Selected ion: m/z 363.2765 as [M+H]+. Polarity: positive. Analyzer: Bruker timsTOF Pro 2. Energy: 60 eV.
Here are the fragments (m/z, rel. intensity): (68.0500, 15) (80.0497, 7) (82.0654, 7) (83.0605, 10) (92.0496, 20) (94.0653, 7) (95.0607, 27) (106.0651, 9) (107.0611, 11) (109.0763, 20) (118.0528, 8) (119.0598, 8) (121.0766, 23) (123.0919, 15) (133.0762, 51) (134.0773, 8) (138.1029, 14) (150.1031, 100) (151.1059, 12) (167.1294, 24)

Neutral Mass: 362.2682
Fragments: 167.1294 C8H15N4+; 150.1031 C8H12N3+; 133.0762 C8H9N2+; 123.0919 C7H11N2+; 121.0766 C7H9N2+; 109.0763 C6H9N2+; 95.0607 C5H7N2+; 92.0496 C6H6N+
Formula: C20H34N4O2
Groups: amide, pyrrolidine, pyrazole
Smiles: Cn1cc(C2CN(C(=O)CC(C)(C)C)CC2NC(=O)CC(C)(C)C)cn1
Name: rac-N-[(3R,4S)-1-(3,3-dimethylbutanoyl)-4-(1-methyl-1H-pyrazol-4-yl)pyrrolidin-3-yl]-3,3-dimethylbutanamide
